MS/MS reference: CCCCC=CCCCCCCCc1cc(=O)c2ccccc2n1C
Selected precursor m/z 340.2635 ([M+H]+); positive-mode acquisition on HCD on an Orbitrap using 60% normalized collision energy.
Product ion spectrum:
S [>30%]: 186.091 [C12H12NO+]; 173.083 [C11H11NO+]; 340.263 [C23H34NO+]
M [5-30%]: 200.107 [C13H14NO+]; 187.099 [C12H13NO+]
W [<5%]: 159.068 [C10H9NO+]; 242.154 [C16H20NO+]; 228.138 [C15H18NO+]
